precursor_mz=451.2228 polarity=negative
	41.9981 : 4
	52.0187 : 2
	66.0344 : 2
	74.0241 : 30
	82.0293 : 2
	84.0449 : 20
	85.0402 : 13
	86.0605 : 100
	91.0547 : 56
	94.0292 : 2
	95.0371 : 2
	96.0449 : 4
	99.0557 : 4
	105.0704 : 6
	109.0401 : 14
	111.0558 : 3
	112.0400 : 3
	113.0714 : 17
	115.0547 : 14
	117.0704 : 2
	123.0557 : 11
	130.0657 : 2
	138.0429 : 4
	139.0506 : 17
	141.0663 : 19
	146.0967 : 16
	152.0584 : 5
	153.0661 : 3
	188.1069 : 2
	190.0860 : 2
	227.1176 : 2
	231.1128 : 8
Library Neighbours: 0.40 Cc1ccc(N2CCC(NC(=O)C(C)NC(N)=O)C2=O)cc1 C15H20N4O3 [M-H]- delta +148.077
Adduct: [M-H]-
Formula: C26H32N2O5
Class: Peptidomimetics / Peptoid-peptide hybrids
Name: Delapril
Smiles: CCOC(=O)C(CCc1ccccc1)NC(C)C(=O)N(CC(=O)O)C1Cc2ccccc2C1
Instrument: Orbitrap ID-X
Collision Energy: NCE 60
